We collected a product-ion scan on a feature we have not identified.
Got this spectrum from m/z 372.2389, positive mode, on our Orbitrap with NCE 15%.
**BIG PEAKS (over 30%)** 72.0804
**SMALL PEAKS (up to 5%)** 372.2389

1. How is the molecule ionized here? [M+H]+
2. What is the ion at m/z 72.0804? C4H10N+
3. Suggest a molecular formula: C20H29N5O2
4. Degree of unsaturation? 9
5. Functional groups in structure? amide, tertiary amine, pyridine, pyrazole
6. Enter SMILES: CCC(C)n1ncc(C(=O)Nc2ccnc(OCCN(C)C)c2)c1C1CC1
